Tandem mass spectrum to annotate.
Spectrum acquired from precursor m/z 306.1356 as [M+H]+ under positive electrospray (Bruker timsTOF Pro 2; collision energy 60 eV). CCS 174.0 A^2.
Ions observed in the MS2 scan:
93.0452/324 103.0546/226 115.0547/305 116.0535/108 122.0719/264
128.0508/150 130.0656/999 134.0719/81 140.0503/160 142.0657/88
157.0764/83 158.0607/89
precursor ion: C17H16N5O+
fragments: 130.0656 C9H8N+; 115.0547 C9H7+; 93.0452 C5H5N2+
formula: C17H15N5O
groups: lactam, aniline nitrogen, nitrile, benzene ring, pyrrolidine, pyrimidine
smiles: Cc1ccnc(N2CC(C#N)C3(C2)C(=O)Nc2ccccc23)n1
